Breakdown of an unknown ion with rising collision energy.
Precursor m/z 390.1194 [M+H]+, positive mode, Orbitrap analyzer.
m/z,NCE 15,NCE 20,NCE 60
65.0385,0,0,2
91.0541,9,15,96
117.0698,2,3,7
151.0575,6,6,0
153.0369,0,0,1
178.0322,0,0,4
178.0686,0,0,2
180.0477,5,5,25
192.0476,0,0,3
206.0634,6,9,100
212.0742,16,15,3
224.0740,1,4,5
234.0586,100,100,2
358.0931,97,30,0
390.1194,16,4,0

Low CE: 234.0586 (C12H12NO2S+) most intense. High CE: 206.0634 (C11H12NOS+) most intense.
- Assigned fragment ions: 358.0931 C19H20NO2S2+; 234.0586 C12H12NO2S+; 212.0742 C10H14NO2S+; 206.0634 C11H12NOS+; 180.0477 C9H10NOS+; 91.0541 C7H7+
- Which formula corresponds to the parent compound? C20H23NO3S2
- Proposed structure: COC(=O)c1c(NC(=O)C(C)SCc2ccccc2)sc2c1CCCC2
